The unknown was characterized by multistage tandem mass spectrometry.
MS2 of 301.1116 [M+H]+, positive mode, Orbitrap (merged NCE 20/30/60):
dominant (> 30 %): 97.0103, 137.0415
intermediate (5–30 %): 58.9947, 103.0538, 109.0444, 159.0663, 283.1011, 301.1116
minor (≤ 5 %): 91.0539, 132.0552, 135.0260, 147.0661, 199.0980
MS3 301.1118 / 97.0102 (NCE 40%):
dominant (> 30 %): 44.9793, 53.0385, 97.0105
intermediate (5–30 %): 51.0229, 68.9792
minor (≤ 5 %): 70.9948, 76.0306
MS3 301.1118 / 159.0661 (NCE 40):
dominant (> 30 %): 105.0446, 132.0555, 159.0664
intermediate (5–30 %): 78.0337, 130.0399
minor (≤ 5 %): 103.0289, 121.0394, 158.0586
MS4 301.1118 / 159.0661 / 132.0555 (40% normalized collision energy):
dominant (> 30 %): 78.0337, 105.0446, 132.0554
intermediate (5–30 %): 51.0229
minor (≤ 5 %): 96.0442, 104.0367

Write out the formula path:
C15H17N4OS+, minus C10H12N4O gives C5H5S+
C15H17N4OS+, minus C7H10OS gives C8H7N4+, minus CHN gives C7H6N3+
- Best-fit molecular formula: C15H16N4OS
- Give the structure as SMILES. CC(O)(CNc1ncnc2cnccc12)Cc1ccsc1
